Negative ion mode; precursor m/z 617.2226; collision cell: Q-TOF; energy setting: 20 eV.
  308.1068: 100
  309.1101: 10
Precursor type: [2M-H]-. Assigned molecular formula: C14H19N3O3S.
